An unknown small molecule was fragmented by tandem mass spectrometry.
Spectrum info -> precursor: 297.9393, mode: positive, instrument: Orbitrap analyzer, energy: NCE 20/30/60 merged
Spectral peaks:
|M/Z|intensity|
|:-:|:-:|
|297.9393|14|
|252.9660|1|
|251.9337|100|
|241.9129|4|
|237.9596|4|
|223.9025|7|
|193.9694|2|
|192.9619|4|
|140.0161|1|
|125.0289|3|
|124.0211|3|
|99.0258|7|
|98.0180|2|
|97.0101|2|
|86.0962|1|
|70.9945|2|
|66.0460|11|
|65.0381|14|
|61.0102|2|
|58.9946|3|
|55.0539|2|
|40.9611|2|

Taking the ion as [M+H]+, the neutral mass is 297.9393 - 1.0073 = 296.9320 Da.
Allowing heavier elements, C7H8INO2S fits at -0.1 ppm (RDBE 4).
Subformula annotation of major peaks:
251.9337 C6H7INS+, loss of formic acid (or H2O + CO) (CH2O2)
241.9129 C4H5INOS+, loss of C3H4O
223.9025 C4H3INS+, loss of C3H6O2
125.0289 C6H7NS+, loss of CH2IO2
Candidate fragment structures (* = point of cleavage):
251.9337 *C(C)(C)c1csc(I)n1
125.0289 *c1nc(C(*)(C)C)cs1
Formula C7H8INO2S - structure CC(C)(C(=O)O)c1csc(I)n1.
